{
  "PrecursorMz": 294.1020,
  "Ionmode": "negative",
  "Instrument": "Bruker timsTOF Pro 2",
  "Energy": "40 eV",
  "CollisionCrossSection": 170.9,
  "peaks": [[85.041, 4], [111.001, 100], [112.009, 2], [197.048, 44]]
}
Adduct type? [M-H]-. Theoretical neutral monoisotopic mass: 295.1088. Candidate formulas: C14H18ClN3O2 (+1.8 ppm), C9H18ClF4N3O (+6.2 ppm), C8H18F4N3O2P (+6.8 ppm), C7H15ClFN9O (+7.0 ppm); 31 CHNOPSFCl formulas within 10 ppm. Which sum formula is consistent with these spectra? C14H18ClN3O2. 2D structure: C(CNC(=O)c1ccc(Cl)cc1)NC(=O)NCC1CC1.
